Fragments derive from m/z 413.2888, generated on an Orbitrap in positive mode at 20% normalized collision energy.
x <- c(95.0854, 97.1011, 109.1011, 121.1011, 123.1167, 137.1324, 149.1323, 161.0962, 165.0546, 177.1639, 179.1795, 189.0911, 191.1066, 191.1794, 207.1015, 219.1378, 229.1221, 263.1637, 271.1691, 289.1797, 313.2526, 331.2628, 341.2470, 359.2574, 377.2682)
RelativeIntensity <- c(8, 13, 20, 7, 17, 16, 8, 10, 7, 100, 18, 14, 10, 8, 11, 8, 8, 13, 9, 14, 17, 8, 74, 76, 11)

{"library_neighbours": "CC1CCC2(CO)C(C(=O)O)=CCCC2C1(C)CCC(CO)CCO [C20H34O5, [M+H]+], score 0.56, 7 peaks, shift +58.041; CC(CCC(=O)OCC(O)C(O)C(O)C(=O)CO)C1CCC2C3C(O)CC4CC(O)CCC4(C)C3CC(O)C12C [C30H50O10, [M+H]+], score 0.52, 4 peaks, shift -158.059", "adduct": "[M+H]+", "formula": "C23H40O6", "fragments": "359.2574 C23H35O3+; 341.2470 C23H33O2+; 177.1639 C13H21+", "smiles": "C(C)(O)C(C)CC(C)CC(CO)CC(C)C=C(C)C=C(CC(C)C(=O)O)C(=O)O"}
